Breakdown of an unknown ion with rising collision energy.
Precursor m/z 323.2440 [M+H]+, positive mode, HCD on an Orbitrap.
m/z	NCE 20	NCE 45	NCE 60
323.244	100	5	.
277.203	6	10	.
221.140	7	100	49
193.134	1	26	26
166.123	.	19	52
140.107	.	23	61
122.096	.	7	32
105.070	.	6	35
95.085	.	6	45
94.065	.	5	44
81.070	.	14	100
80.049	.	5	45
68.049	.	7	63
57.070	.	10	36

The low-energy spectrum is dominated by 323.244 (C17H31N4O2+), the high-energy spectrum by 81.070 (C6H9+).
Formula	C17H30N4O2
Smiles	CCOCc1nnc(N2CCC(C3CCOC3)C2)n1CC(C)C
